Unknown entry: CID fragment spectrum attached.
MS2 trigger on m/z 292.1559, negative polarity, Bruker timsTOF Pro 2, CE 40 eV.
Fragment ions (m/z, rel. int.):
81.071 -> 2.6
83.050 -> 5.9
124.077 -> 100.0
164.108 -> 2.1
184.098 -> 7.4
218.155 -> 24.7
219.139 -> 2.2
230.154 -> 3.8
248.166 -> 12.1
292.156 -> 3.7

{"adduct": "[M-H]-", "neutral_mass": "293.1627", "fragments": "248.166 C15H22NO2-, 218.155 C14H20NO-, 124.077 C7H10NO-", "formula": "C16H23NO4", "rdbe": "6", "groups": "carboxylic acid; amide; pyrrolidine", "smiles": "O=C(O)C1CN(C(=O)C2CCC3CC32)CC1C1CCOC1"}
